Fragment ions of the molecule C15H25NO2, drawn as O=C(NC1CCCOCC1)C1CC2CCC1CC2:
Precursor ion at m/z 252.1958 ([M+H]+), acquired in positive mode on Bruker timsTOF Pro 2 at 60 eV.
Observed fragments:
moz=67.0555; intensity=148; label=C5H7+
moz=77.0397; intensity=110
moz=79.0555; intensity=384; label=C6H7+
moz=81.0711; intensity=573; label=C6H9+
moz=91.0553; intensity=130; label=C7H7+
moz=107.0864; intensity=25; label=C8H11+
moz=109.1019; intensity=999; label=C8H13+
moz=154.1219; intensity=35; label=C9H16NO+
CCS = 161.2
